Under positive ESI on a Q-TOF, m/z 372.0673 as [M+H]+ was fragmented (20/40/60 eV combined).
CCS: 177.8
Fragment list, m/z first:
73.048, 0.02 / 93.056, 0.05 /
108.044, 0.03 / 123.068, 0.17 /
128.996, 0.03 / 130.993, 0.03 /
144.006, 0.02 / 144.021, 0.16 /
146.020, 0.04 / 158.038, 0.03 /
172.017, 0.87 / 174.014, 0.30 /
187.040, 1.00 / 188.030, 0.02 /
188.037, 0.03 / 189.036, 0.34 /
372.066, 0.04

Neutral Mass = 371.0594
Precursor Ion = C16H19ClNO5S+
Fragments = 144.021 C6H7ClNO+, 123.068 C7H9NO+
Formula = C16H18ClNO5S
Rdbe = 8
Groups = methoxy, aniline nitrogen, sulfonamide, benzene ring, aryl chloride
Smiles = COc1cc(NS(=O)(=O)c2cc(C)ccc2OC)c(OC)cc1Cl
Name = N-(4-chloro-2,5-dimethoxyphenyl)-2-methoxy-5-methylbenzene-1-sulfonamide
